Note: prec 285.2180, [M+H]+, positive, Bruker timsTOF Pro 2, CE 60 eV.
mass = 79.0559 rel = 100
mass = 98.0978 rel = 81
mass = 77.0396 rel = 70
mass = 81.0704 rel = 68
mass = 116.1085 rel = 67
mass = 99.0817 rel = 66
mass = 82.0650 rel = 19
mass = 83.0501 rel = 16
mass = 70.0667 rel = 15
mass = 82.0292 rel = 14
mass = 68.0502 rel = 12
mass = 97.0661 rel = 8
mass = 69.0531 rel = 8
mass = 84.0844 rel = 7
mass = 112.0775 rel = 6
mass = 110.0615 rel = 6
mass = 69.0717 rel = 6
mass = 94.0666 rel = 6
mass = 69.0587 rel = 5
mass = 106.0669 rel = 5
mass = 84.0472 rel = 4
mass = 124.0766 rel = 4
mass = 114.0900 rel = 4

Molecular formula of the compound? C15H28N2O3. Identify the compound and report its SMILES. CC(C)(C)OC1CC(NC(=O)N2CCC(CCO)C2)C1.
